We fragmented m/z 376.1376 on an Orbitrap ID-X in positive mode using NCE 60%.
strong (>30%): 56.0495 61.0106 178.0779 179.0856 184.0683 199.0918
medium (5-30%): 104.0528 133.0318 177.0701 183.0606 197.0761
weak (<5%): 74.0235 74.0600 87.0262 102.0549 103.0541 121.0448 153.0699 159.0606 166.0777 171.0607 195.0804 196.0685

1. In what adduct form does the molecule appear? [M+H]+
2. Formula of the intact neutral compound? C20H22FNO3S
3. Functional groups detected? carboxylic acid, amide, thioether, benzene ring, aryl fluoride
4. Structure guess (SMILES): CSCCC(NC(=O)C(C)c1ccc(-c2ccccc2)c(F)c1)C(=O)O
5. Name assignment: Flurbiprofen L-methionine
